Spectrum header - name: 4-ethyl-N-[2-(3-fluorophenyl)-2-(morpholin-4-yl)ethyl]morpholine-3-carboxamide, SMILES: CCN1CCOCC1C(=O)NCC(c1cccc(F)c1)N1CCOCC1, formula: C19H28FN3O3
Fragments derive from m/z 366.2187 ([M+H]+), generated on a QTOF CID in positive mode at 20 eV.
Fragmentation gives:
114.092 58
166.067 10
279.151 90
366.220 100
